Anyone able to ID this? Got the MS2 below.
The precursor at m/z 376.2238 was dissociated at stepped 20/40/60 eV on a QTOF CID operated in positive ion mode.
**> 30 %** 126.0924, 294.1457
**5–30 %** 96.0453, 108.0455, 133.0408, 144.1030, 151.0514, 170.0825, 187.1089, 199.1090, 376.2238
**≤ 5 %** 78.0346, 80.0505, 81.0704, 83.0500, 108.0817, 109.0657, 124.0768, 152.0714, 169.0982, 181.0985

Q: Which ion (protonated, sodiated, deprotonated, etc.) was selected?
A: [M+H]+
Q: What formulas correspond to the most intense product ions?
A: 294.1457 C14H20N3O4+, 151.0514 C7H7N2O2+, 126.0924 C7H12NO+
Q: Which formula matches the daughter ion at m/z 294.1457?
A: C14H20N3O4+
Q: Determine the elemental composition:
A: C20H29N3O4
Q: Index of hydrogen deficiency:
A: 8
Q: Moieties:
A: carboxylic acid; urea; pyridine; piperidine
Q: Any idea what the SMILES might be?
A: O=C(O)CC1CCCN(C(=O)NCc2ccc(OC3CCCCC3)nc2)C1
